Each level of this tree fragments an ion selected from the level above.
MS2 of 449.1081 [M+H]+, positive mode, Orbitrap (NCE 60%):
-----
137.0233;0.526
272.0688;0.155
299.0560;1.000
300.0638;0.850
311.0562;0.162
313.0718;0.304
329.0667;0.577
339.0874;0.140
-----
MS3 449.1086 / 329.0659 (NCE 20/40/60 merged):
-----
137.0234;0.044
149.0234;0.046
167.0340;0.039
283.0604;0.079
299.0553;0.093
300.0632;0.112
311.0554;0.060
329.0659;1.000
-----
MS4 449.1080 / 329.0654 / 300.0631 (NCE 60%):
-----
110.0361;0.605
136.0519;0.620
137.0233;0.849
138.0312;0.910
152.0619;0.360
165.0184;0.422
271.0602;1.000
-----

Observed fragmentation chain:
C21H21O11+, minus C4H8O4 gives C17H13O7+, minus CHO gives C16H12O6+
Formula	C21H20O11
Smiles	O=c1cc(-c2ccc(O)c(O)c2)oc2c(C3OC(CO)C(O)C(O)C3O)c(O)cc(O)c12
Name	Orientin
